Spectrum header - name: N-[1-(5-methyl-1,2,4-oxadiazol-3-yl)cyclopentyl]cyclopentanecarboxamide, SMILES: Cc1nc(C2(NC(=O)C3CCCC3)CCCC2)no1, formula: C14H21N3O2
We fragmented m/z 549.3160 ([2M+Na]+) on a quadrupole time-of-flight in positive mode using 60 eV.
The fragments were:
286.153 999 C14H21N3NaO2+
167.085 576
131.088 38
131.083 27
98.099 33
84.080 312 C5H10N+
67.055 40 C5H7+
